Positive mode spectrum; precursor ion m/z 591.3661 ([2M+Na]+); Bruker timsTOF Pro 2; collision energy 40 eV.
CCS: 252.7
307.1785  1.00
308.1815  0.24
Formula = C18H24N2O
